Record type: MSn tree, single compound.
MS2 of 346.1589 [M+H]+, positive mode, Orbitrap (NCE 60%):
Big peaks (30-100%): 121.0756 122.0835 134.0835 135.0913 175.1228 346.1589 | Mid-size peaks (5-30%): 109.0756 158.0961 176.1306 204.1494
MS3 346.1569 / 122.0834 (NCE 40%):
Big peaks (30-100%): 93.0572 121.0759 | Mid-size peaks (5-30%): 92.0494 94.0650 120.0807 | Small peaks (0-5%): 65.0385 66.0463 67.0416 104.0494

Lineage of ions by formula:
C18H24N3O2S+, minus C11H14NO2S gives C7H10N2+
Which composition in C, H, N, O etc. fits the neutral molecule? C18H23N3O2S
Give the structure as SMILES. O=S(=O)(NCC1CCN(c2ccnc(C)c2)CC1)c1ccccc1
